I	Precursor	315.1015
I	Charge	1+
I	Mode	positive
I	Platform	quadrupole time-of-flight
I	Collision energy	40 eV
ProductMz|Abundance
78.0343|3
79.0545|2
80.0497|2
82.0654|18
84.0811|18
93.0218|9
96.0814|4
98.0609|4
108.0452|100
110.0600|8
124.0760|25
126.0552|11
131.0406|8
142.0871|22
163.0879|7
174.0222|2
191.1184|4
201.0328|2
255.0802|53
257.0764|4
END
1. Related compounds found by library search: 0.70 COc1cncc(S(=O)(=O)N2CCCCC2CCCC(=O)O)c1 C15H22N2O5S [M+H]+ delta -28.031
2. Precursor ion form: [M+H]+
3. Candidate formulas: C9H14F4N6S (+1.7 ppm), C13H18N2O5S (+1.8 ppm), C18H15FO4 (-3.9 ppm), C8H19ClN6O3S (+4.6 ppm); 62 CHNOPSFCl formulas within 10 ppm
4. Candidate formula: C13H18N2O5S
5. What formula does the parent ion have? C13H19N2O5S+
6. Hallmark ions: 84.0811 = tetrahydropyridinium (piperidine type)
7. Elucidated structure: COc1cncc(S(=O)(=O)N2CCCCC2CC(=O)O)c1
